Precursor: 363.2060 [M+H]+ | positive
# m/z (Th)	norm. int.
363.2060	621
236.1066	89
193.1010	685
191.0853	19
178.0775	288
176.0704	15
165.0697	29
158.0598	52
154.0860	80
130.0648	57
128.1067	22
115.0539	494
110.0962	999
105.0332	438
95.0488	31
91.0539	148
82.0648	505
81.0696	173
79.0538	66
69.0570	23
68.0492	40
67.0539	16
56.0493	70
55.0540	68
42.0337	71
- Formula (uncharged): C23H26N2O2
- What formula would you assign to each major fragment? 236.1066 C16H14NO+; 193.1010 C15H13+; 178.0775 C14H10+; 115.0539 C9H7+; 110.0962 C7H12N+; 91.0539 C7H7+; 82.0648 C5H8N+; 81.0696 C6H9+
- DBE: 12
- Chemical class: 1-phenyltetrahydroisoquinolines
- Predicted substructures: tertiary amine; carbamate; benzene ring; piperidine
- Any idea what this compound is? Solifenacin
- 2D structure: C1C(OC(=O)N2CCc3ccccc3C2c2ccccc2)C2CCN1CC2
- MS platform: Orbitrap ID-X
- Which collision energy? stepped or merged NCE 20/45/60
